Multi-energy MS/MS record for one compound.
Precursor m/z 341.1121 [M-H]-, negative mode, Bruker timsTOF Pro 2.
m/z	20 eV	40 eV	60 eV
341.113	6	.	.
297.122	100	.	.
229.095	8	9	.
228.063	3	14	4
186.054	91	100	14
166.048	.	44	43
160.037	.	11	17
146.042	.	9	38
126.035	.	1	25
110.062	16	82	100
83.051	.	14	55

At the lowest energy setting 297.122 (C15H16F3N2O-) is the base peak; at the highest, 110.062 (C6H8NO-) is.
Identify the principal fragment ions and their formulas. 297.122 C15H16F3N2O-, 186.054 C9H7F3N-, 166.048 C9H6F2N-, 160.037 C7H5F3N-, 110.062 C6H8NO-, 83.051 C5H7O-. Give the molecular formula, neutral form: C16H17F3N2O3. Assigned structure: C1CC1(C(=O)O)C(=O)N1CCN(c2ccc(C(F)(F)F)cc2)CC1.
